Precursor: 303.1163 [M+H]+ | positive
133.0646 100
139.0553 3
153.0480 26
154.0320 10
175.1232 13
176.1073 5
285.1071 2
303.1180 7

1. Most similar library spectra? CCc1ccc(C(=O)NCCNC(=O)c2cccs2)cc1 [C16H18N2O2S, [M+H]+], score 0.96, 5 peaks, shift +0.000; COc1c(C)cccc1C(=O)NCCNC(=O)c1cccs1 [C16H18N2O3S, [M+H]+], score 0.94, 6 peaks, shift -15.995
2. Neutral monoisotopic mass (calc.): 302.1089
3. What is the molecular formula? C16H18N2O2S
4. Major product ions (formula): 176.1073 C11H14NO+; 175.1232 C11H15N2+; 154.0320 C7H8NOS+; 153.0480 C7H9N2S+; 133.0646 C9H9O+
5. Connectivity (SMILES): Cc1ccc(C(=O)NCCNC(=O)c2cccs2)cc1C
6. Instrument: Orbitrap ID-X
7. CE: NCE 20
